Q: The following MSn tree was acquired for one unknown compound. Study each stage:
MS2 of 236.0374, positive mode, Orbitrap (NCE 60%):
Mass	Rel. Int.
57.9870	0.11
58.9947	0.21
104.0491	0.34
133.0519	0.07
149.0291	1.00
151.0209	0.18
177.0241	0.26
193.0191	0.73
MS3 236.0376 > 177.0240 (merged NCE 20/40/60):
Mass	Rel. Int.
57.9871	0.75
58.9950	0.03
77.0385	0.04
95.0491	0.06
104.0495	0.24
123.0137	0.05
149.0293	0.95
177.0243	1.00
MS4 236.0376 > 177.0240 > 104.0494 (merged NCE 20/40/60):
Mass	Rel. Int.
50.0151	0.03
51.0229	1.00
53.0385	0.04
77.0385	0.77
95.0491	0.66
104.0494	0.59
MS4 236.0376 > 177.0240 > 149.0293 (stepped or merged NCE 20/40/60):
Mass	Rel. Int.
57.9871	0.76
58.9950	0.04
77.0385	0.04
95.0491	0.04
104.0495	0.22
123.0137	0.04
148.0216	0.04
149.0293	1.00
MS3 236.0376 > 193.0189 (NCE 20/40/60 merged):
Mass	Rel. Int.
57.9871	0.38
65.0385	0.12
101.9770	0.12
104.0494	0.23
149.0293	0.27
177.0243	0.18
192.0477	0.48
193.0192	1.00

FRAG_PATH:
C11H10NO3S+ -(C2H3O2)-> C9H7NOS+ -(CO)-> C8H7NS+
C11H10NO3S+ -(C2H3O)-> C9H7NO2S+
ADDUCT	[M+H]+
FORMULA	C11H9NO3S
SMILES	c1nc(-c2ccc(OC)cc2)sc1C(=O)O
